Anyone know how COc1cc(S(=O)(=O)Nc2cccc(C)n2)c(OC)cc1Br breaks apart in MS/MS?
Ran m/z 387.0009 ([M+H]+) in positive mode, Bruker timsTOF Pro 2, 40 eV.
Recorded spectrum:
# mz	abundance	Annotation
78.0463	270
80.0497	140	C5H6N+
81.0577	216
108.0575	938	C7H8O+
108.0688	1000	C6H8N2+
124.0521	169
136.0523	445	C8H8O2+
154.9500	127	C6H4Br+
184.9604	237	C7H6BrO+
200.9550	115	C7H6BrO2+
214.9694	117	C8H8BrO2+
215.9796	124	C8H9BrO2+
217.9760	156
230.9665	114
CCS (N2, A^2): 177.4
